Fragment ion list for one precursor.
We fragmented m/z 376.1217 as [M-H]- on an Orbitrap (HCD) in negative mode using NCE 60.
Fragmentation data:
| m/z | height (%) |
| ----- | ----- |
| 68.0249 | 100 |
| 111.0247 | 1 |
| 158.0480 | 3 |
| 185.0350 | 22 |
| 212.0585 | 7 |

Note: [M-H]- assumed; M = 376.1217 + 1.0073 = 377.1290 Da.
Formula: C20H16FN5O2, +0.5 ppm, RDBE 15 (one of 53 candidates at 5 ppm).
Sub-formulas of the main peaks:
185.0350 C10H5N2O2-, loss of C10H10FN3
68.0249 C2H2N3-, loss of C18H13FN2O2
Substructures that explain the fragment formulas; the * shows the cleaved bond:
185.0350 *Oc1ccc(NC(*)=O)c2cnccc12
68.0249 *n1ccnn1
In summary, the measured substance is c1cc(Oc2ccc(F)cc2)c2ccncc2c1NC(=O)CCn1ccnn1, of composition C20H16FN5O2.
